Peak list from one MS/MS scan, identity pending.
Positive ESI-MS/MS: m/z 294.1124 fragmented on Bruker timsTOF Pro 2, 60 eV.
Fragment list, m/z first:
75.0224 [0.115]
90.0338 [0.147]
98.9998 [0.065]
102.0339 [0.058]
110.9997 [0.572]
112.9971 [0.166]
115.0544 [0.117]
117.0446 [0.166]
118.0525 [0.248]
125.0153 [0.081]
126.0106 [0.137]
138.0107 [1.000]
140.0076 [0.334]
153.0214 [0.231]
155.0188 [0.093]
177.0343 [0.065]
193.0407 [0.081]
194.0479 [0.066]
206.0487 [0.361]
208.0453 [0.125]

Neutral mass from [M+H]+: 294.1124 - 1.0073 = 293.1051 Da.
Elemental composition C13H16ClN5O (+2.7 ppm, RDBE 8), picked from 33 formulas within 10 ppm.
Top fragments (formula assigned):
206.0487 C10H9ClN3+, loss of C3H8N2O
194.0479 C9H9ClN3+, loss of C4H8N2O
125.0153 C7H6Cl+, loss of C6H11N5O; chlorobenzyl
110.9997 C6H4Cl+, loss of C7H13N5O
75.0224 C6H3+, loss of C7H14ClN5O
These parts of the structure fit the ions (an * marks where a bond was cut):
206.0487 *CCc1nc(-c2ccc(Cl)cc2)n[nH]1
194.0479 *Cc1nc(-c2ccc(Cl)cc2)n[nH]1
110.9997 *c1ccc(Cl)cc1
75.0224 *c1ccc(*)cc1
The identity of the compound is C(C)NC(=O)NCCc1nc(-c2ccc(Cl)cc2)n[nH]1, formula C13H16ClN5O.
